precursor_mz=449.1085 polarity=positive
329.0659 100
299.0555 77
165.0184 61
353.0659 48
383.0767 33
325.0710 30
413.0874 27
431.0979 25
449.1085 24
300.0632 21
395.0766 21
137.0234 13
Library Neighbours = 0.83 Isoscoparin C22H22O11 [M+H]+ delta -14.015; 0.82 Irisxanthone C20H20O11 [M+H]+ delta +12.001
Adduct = [M+H]+
Candidate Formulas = C16H23ClFN6O2PS (-0.3 ppm), C14H17F5N4O7 (-1.2 ppm), C21H20O11 (+1.5 ppm), C17H24F4O5S2 (+2.4 ppm), C20H21ClF4N2OS (+2.9 ppm); 176 CHNOPSFCl formulas within 5 ppm
Formula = C21H20O11
Precursor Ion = C21H21O11+
Fragments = 353.0659 C19H13O7+; 329.0659 C17H13O7+; 299.0555 C16H11O6+
Class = Flavonoids / Flavonoid glycosides
Smiles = O=c1cc(-c2ccc(O)c(O)c2)oc2c(C3OC(CO)C(O)C(O)C3O)c(O)cc(O)c12
Name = Orientin
Reported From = Passiflora incarnata, Vitex polygama, Trollius chinensis, Retama sphaerocarpa and others
Instrument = Orbitrap ID-X, MSn scans merged into one pseudo-MS2
Collision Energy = merged NCE 20/30/40/60
